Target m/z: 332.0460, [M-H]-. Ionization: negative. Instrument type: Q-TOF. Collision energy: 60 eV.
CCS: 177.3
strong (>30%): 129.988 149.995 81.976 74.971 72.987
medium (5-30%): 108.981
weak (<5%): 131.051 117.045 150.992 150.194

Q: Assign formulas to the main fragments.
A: 149.995 C3H2F2N3S-, 129.988 C3HFN3S-, 81.976 C3NS-
Q: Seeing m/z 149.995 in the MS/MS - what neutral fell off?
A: C8H10N2OS
Q: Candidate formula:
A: C11H13F2N5OS2
Q: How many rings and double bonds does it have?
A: 7
Q: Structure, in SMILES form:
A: Cc1cnc(C(C)CNC(=O)Nc2nnc(C(F)F)s2)s1
Q: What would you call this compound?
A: 3-[5-(difluoromethyl)-1,3,4-thiadiazol-2-yl]-1-[2-(5-methyl-1,3-thiazol-2-yl)propyl]urea
